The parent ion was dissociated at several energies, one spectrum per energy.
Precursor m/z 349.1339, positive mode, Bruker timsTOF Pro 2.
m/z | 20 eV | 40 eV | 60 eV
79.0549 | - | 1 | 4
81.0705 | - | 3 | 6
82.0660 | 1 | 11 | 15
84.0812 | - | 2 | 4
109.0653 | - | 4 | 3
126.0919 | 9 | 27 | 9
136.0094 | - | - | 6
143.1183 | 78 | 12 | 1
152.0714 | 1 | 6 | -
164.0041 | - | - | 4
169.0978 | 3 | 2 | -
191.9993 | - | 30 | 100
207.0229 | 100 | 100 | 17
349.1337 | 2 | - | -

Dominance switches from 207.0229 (C9H7N2O2S+) to 191.9993 (C8H4N2O2S+) across the collision energy range.
adduct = [M+H]+
fragments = 207.0229 C9H7N2O2S+, 191.9993 C8H4N2O2S+, 143.1183 C7H15N2O+, 126.0919 C7H12NO+, 82.0660 C5H8N+
formula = C16H20N4O3S
name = 4-(carbamoylmethyl)-N-(4-methoxy-1,3-benzothiazol-2-yl)piperidine-1-carboxamide
smiles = COc1cccc2sc(NC(=O)N3CCC(CC(N)=O)CC3)nc12
